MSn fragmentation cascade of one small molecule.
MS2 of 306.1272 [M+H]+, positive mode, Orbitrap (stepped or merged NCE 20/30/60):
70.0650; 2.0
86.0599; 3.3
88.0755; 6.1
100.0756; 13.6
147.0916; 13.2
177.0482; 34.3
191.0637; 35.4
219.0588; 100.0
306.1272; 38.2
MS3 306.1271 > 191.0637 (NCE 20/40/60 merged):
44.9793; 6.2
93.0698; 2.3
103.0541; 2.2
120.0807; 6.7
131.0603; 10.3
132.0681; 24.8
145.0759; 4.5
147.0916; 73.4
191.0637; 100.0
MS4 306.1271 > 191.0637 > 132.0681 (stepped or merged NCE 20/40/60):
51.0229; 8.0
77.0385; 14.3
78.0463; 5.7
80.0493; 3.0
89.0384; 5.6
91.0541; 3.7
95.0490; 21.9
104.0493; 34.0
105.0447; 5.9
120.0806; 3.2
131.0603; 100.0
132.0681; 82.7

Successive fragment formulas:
C15H20N3O2S+ -(C5H9NO2)-> C10H11N2S+ -(C2H3S)-> C8H8N2+
Q: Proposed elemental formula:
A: C15H19N3O2S
Q: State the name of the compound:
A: 2-(4,5-Dimethyl-1H-benzoimidazol-2-ylsulfanyl)-1-morpholin-4-yl-ethanone
Q: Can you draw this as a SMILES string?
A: Cc1ccc2[nH]c(SCC(=O)N3CCOCC3)nc2c1C
